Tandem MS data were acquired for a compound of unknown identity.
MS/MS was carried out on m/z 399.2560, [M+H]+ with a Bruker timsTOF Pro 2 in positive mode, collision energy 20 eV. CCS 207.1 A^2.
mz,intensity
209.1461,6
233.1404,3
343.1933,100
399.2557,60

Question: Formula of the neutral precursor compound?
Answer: C23H31FN4O
Question: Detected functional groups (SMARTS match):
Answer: amide, tertiary amine, benzene ring, piperazine, pyrazole, aryl fluoride
Question: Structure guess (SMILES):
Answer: CC1CN(Cc2ccc(F)cc2)CCN1C(=O)c1cc(C2CC2)n(C(C)(C)C)n1
Question: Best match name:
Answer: 1-(1-tert-butyl-5-cyclopropyl-1H-pyrazole-3-carbonyl)-4-[(4-fluorophenyl)methyl]-2-methylpiperazine
